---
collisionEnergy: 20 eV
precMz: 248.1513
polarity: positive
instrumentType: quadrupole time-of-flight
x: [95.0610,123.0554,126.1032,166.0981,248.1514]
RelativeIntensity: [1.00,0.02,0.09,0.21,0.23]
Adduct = [M+H]+
Neutral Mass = 247.1433
Formula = C12H17N5O
Smiles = Cc1cnn(CC(=O)N(C)Cc2nccn2C)c1
